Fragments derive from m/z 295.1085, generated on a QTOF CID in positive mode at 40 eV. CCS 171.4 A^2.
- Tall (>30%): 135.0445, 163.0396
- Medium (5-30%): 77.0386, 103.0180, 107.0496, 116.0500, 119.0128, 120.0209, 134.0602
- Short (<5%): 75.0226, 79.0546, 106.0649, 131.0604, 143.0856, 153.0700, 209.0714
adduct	[M+H]+
neutral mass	294.1004
candidate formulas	C10H20ClN4O2P (-0.1 ppm), C17H14N2O3 (+2.7 ppm), C15H11FN6 (-5.8 ppm), C12H12F2N6O (-9.7 ppm); 39 CHNOPSFCl formulas within 10 ppm
formula	C17H14N2O3
fragments	163.0396 C9H7O3+; 135.0445 C8H7O2+; 134.0602 C8H8NO+; 120.0209 C7H4O2+; 103.0180 C7H3O+
diagnostic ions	77.0386 = phenyl
name	methyl 3-[(1H-indol-4-yl)carbamoyl]benzoate
smiles	COC(=O)c1cccc(C(=O)Nc2cccc3[nH]ccc23)c1
